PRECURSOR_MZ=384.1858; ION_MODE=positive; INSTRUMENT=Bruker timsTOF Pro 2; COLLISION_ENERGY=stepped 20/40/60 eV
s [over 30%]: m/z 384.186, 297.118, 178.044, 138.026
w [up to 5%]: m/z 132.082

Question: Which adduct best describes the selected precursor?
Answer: [M+H]+
Question: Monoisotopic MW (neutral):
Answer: 383.1780
Question: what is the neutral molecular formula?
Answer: C20H25N5OS
Question: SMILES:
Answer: Cn1cc(-c2csc(CNc3ccc(CCN4CCOCC4)cc3)n2)cn1
